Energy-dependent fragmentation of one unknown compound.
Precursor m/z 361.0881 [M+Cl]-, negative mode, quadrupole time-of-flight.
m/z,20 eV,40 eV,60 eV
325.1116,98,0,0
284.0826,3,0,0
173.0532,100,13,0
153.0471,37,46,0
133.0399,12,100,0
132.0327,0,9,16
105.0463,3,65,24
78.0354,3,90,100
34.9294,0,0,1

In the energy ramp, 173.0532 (C7H7F2N2O-) starts as the base peak and 78.0354 (C5H4N-) ends as it.
Fragments: 325.1116 C14H15F2N4O3-; 173.0532 C7H7F2N2O-; 153.0471 C7H6FN2O-; 133.0399 C7H5N2O-; 105.0463 C6H5N2-; 78.0354 C5H4N-
Formula: C14H16F2N4O3
Smiles: c1(NC(=O)Nc2cccnc2OCC(F)F)c(C)noc1CC
